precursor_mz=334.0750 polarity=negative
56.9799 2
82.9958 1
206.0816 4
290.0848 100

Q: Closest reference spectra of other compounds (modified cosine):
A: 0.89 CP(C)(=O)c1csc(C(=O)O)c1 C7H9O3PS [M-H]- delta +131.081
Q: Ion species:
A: [M-H]-
Q: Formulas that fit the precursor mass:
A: C10H15F5N3O2P (+0.2 ppm), C16H17NO5S (-1.4 ppm), C9H20ClFN3O5P (+2.9 ppm), C16H15ClFN3O2 (-4.2 ppm), C9H14F5N5OS (-4.9 ppm); 39 CHNOPSFCl formulas within 5 ppm
Q: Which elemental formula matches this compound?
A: C16H17NO5S
Q: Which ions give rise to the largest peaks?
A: 290.0848 C15H16NO3S-; 206.0816 C11H12NO3-
Q: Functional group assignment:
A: carboxylic acid; amide; methoxy; benzene ring; thiophene
Q: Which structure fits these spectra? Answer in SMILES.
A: C(=O)(O)c1ccc(C(=O)N(C)Cc2ccc(OC)cc2OC)s1
Q: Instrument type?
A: Orbitrap ID-X
Q: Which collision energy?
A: NCE 15
